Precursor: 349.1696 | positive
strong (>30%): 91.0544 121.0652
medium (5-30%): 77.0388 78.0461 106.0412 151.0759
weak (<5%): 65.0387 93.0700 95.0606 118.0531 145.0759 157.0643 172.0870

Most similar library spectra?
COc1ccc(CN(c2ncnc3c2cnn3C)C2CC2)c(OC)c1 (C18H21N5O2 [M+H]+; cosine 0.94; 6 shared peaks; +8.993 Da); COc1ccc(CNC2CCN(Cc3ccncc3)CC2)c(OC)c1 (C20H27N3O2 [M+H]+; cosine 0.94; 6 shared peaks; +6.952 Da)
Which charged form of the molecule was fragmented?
[M+H]+
Which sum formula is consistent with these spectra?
C17H24N4O2S
Double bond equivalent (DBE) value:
8
What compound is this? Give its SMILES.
COc1ccc(CN2CCCN(c3nc(C)ns3)CC2)c(OC)c1
MS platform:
Bruker timsTOF Pro 2
Energy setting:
60 eV
CCS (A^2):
175.9
